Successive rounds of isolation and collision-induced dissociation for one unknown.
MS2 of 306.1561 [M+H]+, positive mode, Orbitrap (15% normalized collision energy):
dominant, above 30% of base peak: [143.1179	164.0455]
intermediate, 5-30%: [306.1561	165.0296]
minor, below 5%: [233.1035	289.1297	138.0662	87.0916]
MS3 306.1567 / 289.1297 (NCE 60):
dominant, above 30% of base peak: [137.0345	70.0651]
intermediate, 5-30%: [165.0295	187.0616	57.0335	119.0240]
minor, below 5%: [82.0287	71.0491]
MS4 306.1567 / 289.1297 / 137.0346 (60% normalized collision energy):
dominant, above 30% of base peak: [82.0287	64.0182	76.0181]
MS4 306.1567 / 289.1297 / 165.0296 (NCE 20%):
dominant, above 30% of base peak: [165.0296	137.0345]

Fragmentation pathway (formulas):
C14H20N5O3+, minus H3N gives C14H17N4O3+, minus C8H12N2O gives C6H5N2O2+
Elemental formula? C14H19N5O3
Structural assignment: CCC(=O)N1CCC(NC(=O)Nc2ccc(C(N)=O)nc2)C1
